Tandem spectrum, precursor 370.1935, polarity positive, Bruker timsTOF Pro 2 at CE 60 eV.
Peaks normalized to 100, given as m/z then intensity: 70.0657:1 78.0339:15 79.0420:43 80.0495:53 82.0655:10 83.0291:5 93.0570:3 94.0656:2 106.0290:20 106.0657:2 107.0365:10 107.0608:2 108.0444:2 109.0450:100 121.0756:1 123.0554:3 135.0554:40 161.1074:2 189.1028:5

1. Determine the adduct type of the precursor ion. [M+H]+
2. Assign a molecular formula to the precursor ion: C21H25FN3O2+
3. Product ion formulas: 135.0554 C7H7N2O+; 109.0450 C7H6F+; 107.0365 C6H5NO+; 106.0290 C6H4NO+; 82.0655 C5H8N+; 80.0495 C5H6N+; 79.0420 C5H5N+; 78.0339 C5H4N+
4. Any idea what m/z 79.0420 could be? C5H5N+
5. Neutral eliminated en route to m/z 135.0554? C14H18FNO
6. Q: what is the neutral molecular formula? C21H24FN3O2
7. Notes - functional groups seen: amide; benzene ring; pyridine; piperidine; aryl fluoride
8. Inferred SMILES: CC(Cc1ccccc1F)C(=O)NC1CCN(C(=O)c2ccncc2)CC1
